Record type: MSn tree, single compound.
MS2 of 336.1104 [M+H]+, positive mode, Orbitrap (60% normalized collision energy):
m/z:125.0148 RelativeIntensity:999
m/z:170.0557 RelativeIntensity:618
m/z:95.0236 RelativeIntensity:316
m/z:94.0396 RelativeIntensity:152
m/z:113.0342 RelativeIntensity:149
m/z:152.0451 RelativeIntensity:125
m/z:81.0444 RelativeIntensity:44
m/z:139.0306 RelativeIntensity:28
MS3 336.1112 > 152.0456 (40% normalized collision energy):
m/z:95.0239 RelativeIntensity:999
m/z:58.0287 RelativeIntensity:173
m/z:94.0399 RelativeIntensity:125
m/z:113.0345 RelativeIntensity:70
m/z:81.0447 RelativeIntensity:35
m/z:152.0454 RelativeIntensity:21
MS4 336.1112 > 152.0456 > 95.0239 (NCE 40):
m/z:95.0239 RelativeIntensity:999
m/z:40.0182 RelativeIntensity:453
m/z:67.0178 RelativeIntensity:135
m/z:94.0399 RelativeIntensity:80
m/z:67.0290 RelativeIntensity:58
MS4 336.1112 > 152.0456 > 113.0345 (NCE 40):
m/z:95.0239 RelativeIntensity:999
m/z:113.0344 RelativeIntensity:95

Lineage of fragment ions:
C16H19ClN3O3+ -(C10H13ClO)-> C6H6N3O2+ -(C2H3NO)-> C4H3N2O+
C16H19ClN3O3+ -(C10H13ClO)-> C6H6N3O2+ -(C2HN)-> C4H5N2O2+
Molecular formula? C16H18ClN3O3. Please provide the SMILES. CC(C)(Cc1ccccc1Cl)NC(=O)Cn1ccc(C(=O)O)n1.
